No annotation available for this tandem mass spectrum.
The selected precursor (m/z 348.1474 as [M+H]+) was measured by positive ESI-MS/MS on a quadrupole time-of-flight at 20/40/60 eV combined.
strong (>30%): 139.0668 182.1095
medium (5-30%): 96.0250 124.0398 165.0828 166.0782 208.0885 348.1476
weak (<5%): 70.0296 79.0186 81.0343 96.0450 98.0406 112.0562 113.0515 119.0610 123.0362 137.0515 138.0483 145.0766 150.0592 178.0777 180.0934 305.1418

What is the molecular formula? C16H18FN5O3. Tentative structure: c1(F)cccnc1N1CCN(C(=O)NCc2ccc(C(N)=O)o2)CC1.
